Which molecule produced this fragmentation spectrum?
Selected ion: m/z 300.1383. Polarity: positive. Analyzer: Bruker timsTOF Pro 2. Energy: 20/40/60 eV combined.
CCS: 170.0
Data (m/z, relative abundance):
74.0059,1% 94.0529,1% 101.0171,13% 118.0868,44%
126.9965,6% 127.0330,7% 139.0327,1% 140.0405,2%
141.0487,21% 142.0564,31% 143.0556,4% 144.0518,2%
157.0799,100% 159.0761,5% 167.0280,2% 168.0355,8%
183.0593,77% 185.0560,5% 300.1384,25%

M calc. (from [M+H]+): 300.1383 - 1.0073 = 299.1310 Da
30 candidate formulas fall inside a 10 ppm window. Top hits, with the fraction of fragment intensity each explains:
C10H22FN3O4S -1.6 ppm, 57%
C13H21N3O3S +2.2 ppm, 95%
C8H19F2N7OS -9.9 ppm, 60%
The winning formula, C13H21N3O3S, shows a +2.2 ppm deviation and RDBE 5.
Interpreting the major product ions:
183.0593 C8H11N2OS+, loss of C5H11NO2
168.0355 C7H8N2OS+, loss of C6H14NO2
159.0761 C6H11N2O3+, loss of C7H11NS
157.0799 C7H13N2S+, loss of C6H9NO3
142.0564 C6H10N2S+, loss of C7H12NO3
141.0487 C6H9N2S+, loss of C7H13NO3
126.9965 C4H3N2OS+, loss of C9H19NO2
118.0868 C5H12NO2+, loss of C8H10N2OS
101.0171 C3H5N2S+, loss of C10H17NO3
Give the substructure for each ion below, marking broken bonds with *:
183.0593 *C(=O)Nc1ncc(C(C)(C)C)s1
159.0761 *NC(=O)NC1COCC1OC
157.0799 *Nc1ncc(C(C)(C)C)s1
126.9965 *C(=O)Nc1ncc(*)s1
This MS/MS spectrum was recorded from COC1COCC1NC(=O)Nc1ncc(C(C)(C)C)s1, which has the formula C13H21N3O3S.
